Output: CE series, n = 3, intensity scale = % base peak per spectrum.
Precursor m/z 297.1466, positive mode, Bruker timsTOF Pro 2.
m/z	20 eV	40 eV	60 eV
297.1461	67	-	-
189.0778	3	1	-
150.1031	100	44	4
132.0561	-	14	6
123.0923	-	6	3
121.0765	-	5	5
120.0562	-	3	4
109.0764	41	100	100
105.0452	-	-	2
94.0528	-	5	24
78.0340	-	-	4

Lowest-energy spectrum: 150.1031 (C8H12N3+) on top. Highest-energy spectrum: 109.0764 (C6H9N2+) on top.
Ion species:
[M+H]+
Molecular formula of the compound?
C15H16N6O
Propose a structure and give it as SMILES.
Cn1cnc2c1CCN(Cc1nc(-c3cccnc3)no1)C2
